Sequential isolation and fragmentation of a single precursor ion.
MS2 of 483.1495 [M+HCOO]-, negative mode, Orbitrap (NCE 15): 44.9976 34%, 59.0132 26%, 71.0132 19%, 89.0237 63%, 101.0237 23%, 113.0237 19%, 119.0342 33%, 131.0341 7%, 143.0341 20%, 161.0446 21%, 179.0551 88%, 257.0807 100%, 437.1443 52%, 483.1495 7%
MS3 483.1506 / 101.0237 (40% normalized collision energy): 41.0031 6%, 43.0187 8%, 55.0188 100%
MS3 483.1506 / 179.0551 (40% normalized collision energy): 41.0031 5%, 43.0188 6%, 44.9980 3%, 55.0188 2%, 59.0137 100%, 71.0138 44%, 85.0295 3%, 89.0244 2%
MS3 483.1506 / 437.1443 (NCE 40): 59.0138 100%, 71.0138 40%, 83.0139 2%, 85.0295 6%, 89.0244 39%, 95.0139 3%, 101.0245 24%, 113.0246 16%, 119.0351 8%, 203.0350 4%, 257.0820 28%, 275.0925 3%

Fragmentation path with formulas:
C22H27O12-, minus C18H22O9 gives C4H5O3-
C22H27O12-, minus C16H16O6 gives C6H11O6-
C22H27O12-, minus CH2O2 gives C21H25O10-
formula: C21H26O10
np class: Polyketides > Chromanes
smiles: Cc1cc(=O)c2c(O)c3c(cc2o1)OC(C)(C)C(OC1OC(CO)C(O)C(O)C1O)C3
name: sec-o-Glucosylhamaudol
main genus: Saposhnikovia
